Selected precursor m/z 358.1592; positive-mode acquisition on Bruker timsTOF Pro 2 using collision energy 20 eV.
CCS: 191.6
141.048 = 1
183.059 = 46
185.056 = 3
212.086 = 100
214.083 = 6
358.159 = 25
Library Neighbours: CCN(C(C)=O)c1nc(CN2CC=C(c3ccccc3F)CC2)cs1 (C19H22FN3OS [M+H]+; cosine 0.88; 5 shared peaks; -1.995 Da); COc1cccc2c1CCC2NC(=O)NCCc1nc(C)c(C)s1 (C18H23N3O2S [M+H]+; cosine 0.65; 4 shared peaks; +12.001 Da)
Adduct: [M+H]+
Formula: C19H23N3O2S
Fragments: 212.086 C9H14N3OS+, 183.059 C8H11N2OS+
Smiles: C(C)(=O)N(CC)c1nc(CN2CC=C(c3ccc(O)cc3)CC2)cs1
Name: N-ethyl-N-(4-{[4-(4-hydroxyphenyl)-1,2,3,6-tetrahydropyridin-1-yl]methyl}-1,3-thiazol-2-yl)acetamide
